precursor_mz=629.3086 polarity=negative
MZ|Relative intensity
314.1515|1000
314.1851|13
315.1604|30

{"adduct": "[2M-H]-", "formula": "C17H21N3O3", "fragments": "314.1515 C17H20N3O3-", "instrument": "Bruker timsTOF Pro 2", "collision_energy": "20 eV", "ccs": "258.9"}
